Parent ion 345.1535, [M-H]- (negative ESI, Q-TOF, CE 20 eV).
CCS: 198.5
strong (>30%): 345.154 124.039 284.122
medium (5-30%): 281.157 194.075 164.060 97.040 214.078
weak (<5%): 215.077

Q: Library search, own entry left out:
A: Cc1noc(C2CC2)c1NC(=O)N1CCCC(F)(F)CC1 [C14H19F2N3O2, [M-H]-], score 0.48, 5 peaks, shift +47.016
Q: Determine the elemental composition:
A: C15H21F3N4O2
Q: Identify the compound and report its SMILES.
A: Cc1noc(C2CC2)c1NC(=O)N1CCCN(CC(F)(F)F)CC1
Q: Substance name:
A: N-(5-cyclopropyl-3-methyl-1,2-oxazol-4-yl)-4-(2,2,2-trifluoroethyl)-1,4-diazepane-1-carboxamide
